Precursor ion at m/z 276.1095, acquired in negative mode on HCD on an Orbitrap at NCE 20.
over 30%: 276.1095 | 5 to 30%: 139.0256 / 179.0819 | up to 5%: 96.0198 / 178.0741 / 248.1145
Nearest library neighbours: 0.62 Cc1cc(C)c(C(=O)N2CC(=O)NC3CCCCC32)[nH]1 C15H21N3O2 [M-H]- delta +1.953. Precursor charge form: [M-H]-. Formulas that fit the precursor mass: C8H19F3N3O2P (+0.3 ppm), C9H19ClF3N3O (-0.4 ppm), C7H16ClN9O (+0.5 ppm), C7H15F4N5O2 (+2.1 ppm), C12H15N5O3 (-2.6 ppm); 9 CHNOPSFCl formulas within 5 ppm. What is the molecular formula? C12H15N5O3. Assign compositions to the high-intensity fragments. 248.1145 C11H14N5O2-, 179.0819 C9H11N2O2-, 139.0256 C4H3N4O2-. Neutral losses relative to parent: CO (carbon monoxide) to 248.1145. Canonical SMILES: O=C(NCc1nc(=O)[nH][nH]1)c1coc(C2CCCC2)n1.
